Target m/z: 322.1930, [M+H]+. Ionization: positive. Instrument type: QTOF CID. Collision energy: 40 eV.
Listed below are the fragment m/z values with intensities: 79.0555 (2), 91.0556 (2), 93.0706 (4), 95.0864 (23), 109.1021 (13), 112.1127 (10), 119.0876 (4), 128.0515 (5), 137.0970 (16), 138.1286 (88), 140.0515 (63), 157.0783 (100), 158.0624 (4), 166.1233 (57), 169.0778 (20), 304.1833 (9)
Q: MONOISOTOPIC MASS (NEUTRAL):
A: 321.1853
Q: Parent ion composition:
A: C17H25FN3O2+
Q: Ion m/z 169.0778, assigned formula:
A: C8H10FN2O+
Q: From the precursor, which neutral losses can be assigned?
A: H2O (water) to 304.1833
Q: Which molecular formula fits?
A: C17H24FN3O2
Q: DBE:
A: 7
Q: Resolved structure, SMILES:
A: COc1ccnc(CNC(=O)C2CNCC23CCCCC3)c1F
